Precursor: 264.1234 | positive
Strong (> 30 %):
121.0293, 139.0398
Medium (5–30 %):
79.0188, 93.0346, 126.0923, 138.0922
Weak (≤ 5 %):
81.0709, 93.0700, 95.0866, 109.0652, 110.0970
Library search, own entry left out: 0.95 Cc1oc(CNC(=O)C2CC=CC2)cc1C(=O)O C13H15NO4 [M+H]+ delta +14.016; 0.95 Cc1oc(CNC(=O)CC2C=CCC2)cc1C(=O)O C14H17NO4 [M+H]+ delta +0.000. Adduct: [M+H]+. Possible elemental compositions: C14H17NO4 (+1.4 ppm), C9H17F4NO3 (+6.3 ppm), C12H14FN5O (-8.0 ppm); 14 CHNOPSFCl formulas within 10 ppm. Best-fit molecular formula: C14H17NO4. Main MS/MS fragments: 139.0398 C7H7O3+; 138.0922 C8H12NO+; 121.0293 C7H5O2+. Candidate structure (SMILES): Cc1oc(CNC(=O)C2CC=CCC2)cc1C(=O)O. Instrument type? Bruker timsTOF Pro 2. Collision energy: stepped 20/40/60 eV. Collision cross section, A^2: 165.9.
